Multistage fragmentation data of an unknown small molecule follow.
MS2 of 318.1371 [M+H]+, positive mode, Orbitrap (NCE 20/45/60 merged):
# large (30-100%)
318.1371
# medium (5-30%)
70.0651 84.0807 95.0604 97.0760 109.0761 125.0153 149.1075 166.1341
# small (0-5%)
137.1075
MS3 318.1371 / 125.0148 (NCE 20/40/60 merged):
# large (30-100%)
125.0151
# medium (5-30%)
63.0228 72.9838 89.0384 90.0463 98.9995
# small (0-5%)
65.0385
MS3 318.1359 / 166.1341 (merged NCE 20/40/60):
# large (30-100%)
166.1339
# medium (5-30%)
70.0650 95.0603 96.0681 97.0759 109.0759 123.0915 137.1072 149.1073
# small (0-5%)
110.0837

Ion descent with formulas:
C17H21ClN3O+, minus C10H15N3O gives C7H6Cl+
C17H21ClN3O+, minus C8H5ClO gives C9H16N3+
FORMULA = C17H20ClN3O
SMILES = Cn1cncc1C1CCCN(C(=O)Cc2ccccc2Cl)C1
